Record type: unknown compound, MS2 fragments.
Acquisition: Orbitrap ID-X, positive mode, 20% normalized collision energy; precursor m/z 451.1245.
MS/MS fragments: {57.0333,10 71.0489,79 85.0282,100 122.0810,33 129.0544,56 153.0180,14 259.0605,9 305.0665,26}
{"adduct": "[M+H]+", "formula": "C21H22O11", "class": "Flavonoids / Flavonoid glycosides", "smiles": "C1(OC2C(=O)c3c(O)cc(O)cc3OC2c2ccc(O)c(O)c2)OC(C)C(O)C(O)C1O", "name": "Astilbin"}
